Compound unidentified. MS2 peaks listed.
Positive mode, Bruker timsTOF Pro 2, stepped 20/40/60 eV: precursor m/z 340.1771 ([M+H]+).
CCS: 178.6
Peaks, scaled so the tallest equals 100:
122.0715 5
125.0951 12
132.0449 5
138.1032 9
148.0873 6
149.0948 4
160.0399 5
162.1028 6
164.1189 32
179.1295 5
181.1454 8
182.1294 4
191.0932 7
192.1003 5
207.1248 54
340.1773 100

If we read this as [M+H]+, the neutral should be 340.1771 - 1.0073 = 339.1698 Da.
Of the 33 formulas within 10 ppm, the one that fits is C18H21N5O2 (+0.9 ppm, RDBE 11).
Explaining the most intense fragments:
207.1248 C10H15N4O+, loss of C8H7NO
191.0932 C9H11N4O+, loss of C9H11NO
181.1454 C9H17N4+, loss of C9H5NO2
164.1189 C9H14N3+, loss of C9H8N2O2
162.1028 C9H12N3+, loss of C9H10N2O2
148.0873 C8H10N3+, loss of C10H12N2O2
138.1032 C7H12N3+, loss of C11H10N2O2
The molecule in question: 2-(1,2-benzoxazol-3-yl)-N-[3-(propan-2-yl)-5H,6H,7H,8H-[1,2,4]triazolo[4,3-a]pyridin-6-yl]acetamide (C18H21N5O2), SMILES c1ccc2c(CC(=O)NC3CCc4nnc(C(C)C)n4C3)noc2c1.
